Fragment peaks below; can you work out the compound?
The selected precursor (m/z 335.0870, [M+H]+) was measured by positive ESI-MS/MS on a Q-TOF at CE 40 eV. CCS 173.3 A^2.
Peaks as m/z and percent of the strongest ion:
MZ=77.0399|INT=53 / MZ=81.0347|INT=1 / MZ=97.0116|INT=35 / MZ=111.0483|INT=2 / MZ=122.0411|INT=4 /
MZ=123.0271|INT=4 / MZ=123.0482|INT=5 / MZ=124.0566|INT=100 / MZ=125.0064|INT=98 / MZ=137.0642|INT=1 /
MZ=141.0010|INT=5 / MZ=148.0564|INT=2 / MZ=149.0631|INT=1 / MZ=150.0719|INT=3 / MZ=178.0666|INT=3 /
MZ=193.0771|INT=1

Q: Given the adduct [M+H]+, what is the neutral mass? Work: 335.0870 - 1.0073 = 334.0797 Da.
97 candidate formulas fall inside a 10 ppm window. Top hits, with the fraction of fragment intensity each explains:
C11H10F4N6O2 -1.2 ppm, 100%
C17H19O3PS +1.4 ppm, 100%
C14H9F3N6O +2.2 ppm, 100%
C16H15FN2O3S +2.9 ppm, 100%
Same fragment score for C16H15FN2O3S and C11H10F4N6O2; reported formula C16H15FN2O3S (error +2.9 ppm, RDBE 10).
Which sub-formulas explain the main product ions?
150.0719 C9H9FN+, loss of C7H7NO3S
141.0010 C6H5O2S+, loss of C10H11FN2O
124.0566 C7H7FN+, loss of C9H9NO3S
122.0411 C7H5FN+, loss of C9H11NO3S
Each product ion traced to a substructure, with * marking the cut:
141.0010 *S(=O)(=O)c1ccccc1
124.0566 *CN(*)c1ccccc1F
122.0411 *CN(*)c1ccccc1F
These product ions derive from O=C1C(NS(=O)(=O)c2ccccc2)CCN1c1ccccc1F, molecular formula C16H15FN2O3S.
